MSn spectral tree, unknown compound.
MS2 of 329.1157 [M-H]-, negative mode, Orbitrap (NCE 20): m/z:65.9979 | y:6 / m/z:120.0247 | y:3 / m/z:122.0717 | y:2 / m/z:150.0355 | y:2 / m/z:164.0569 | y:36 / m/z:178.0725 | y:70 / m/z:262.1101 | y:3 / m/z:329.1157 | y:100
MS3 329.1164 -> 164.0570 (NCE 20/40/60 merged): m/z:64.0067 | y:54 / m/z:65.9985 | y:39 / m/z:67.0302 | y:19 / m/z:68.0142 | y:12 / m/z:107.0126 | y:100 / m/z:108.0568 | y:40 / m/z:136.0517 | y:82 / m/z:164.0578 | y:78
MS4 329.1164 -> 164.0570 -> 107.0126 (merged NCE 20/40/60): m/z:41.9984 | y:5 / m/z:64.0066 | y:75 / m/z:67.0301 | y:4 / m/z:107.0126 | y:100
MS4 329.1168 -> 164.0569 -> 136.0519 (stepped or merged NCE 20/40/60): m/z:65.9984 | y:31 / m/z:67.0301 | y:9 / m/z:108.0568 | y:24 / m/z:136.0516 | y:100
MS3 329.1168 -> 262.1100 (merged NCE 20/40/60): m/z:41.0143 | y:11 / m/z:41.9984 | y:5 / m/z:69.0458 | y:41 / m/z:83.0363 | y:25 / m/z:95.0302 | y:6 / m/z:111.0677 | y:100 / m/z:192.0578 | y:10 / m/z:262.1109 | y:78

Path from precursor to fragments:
C15H14FN6O2- -(C9H8FNO)-> C6H6N5O- -(N2)-> C6H6N3O-
Q: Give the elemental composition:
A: C15H15FN6O2
Q: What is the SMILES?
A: CCn1nnc2c(=O)n(CC(=O)NCc3ccc(F)cc3)cnc21
